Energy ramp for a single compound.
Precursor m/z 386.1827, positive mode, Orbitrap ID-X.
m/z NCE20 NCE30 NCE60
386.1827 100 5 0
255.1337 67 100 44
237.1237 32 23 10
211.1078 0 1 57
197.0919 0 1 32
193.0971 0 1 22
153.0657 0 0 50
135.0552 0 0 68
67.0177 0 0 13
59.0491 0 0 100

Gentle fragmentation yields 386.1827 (C19H24N5O4+) as the main ion, while stronger fragmentation makes 59.0491 (C3H7O+) the main ion.
adduct	[M+H]+
fragments	237.1237 C12H17N2O3+; 211.1078 C10H15N2O3+; 197.0919 C9H13N2O3+; 193.0971 C10H13N2O2+; 153.0657 C7H9N2O2+; 135.0552 C7H7N2O+; 59.0491 C3H7O+
formula	C19H23N5O4
smiles	COCCn1nc(C(=O)N2CC(=O)Nc3cnccc32)c2c1C(C)OC(C)C2
